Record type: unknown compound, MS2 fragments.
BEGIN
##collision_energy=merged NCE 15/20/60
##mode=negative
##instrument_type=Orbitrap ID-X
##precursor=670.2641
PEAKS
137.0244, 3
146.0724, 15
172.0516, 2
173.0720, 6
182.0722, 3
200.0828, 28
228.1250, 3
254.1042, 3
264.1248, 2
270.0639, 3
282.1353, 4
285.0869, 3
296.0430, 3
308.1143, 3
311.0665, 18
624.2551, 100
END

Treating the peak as [M+HCOO]- leaves a neutral of 670.2641 - 44.9982 = 625.2659 Da.
Neutral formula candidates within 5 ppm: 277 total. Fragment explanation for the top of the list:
C33H38ClF6N3 +0.1 ppm, 100%
C28H38F3N7O4S +0.1 ppm, 100%
C30H36FN7O7 -0.2 ppm, 100%
C31H35ClF3N9 +0.5 ppm, 100%
C33H35N7O6 +1.6 ppm, 100%
Rather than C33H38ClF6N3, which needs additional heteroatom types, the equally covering C33H35N7O6 is selected (+1.6 ppm, RDBE 20).
Explained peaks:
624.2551 C33H34N7O6-, loss of formic acid from the adduct (CH2O2)
173.0720 C10H9N2O-, loss of C24H27N5O7
Verdict: CHMFL-BMX-078, formula C33H35N7O6, SMILES C=CC(=O)Nc1cc(Nc2ncc(C(=O)Nc3cc(NC(=O)c4cc(OC)c(OC)c(OC)c4)ccc3C)c(NC)n2)ccc1C.
